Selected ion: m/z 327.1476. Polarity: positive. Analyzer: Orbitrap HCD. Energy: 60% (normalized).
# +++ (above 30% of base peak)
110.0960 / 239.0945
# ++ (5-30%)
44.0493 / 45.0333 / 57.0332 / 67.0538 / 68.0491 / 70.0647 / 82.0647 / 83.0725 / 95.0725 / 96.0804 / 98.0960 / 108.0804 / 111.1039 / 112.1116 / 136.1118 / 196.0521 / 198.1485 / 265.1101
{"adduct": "[M+H]+", "formula": "C16H23ClN2O3", "smiles": "Clc1cnccc1OCC1CCN(CC2COCCO2)CC1"}
